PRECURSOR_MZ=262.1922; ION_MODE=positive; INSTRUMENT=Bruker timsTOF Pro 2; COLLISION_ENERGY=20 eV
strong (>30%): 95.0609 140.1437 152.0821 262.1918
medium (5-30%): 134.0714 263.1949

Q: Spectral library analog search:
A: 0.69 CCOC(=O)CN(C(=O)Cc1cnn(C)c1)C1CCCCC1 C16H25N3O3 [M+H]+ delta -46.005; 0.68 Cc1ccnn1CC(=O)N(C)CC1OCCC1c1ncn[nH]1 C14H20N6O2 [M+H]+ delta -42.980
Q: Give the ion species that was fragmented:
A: [M+H]+
Q: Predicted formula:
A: C15H23N3O
Q: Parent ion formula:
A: C15H24N3O+
Q: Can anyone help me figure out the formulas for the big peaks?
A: 152.0821 C7H10N3O+; 140.1437 C9H18N+; 134.0714 C7H8N3+; 95.0609 C5H7N2+
Q: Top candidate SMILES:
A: Cc1nccc(C(=O)N(C)C2CCCCCCC2)n1
